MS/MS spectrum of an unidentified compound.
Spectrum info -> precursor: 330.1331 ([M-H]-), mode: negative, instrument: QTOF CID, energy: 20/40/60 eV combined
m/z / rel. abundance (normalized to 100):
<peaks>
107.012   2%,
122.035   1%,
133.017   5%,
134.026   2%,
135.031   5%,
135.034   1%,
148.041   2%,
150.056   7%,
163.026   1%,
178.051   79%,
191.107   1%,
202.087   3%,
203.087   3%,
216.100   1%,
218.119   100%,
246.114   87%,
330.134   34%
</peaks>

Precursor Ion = C16H19F3NO3-
Fragments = 246.114 C14H16NO3-, 178.051 C9H8NO3-, 150.056 C8H8NO2-
Formula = C16H20F3NO3
Rdbe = 6
Smiles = COc1ccc(CNC(=O)CC(F)(F)F)cc1OC1CCCC1
